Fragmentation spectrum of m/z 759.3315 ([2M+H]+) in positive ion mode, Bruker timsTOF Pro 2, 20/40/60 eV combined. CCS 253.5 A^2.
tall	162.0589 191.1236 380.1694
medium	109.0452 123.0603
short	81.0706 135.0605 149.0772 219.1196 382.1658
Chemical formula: C20H26FNO3S
What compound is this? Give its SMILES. O=C(N1CC2CCS(=O)(=O)C2C1)C1(Cc2cccc(F)c2)CCCCC1
